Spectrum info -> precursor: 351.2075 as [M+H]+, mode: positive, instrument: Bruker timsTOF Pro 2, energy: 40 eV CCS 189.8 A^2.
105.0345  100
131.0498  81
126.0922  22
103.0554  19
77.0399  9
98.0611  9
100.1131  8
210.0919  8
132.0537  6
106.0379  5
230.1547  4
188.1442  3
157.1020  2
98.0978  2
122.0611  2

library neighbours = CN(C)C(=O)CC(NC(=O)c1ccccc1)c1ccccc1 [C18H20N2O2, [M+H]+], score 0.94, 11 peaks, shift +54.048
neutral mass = 350.1994
formula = C22H26N2O2
fragments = 210.0919 C14H12NO+; 131.0498 C9H7O+; 126.0922 C7H12NO+; 105.0345 C7H5O+; 103.0554 C8H7+; 100.1131 C6H14N+; 98.0611 C5H8NO+; 77.0399 C6H5+
diagnostic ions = 105.0345 = benzoyl, 77.0399 = phenyl
smiles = C=C(C)CN(CC)C(=O)CC(NC(=O)c1ccccc1)c1ccccc1
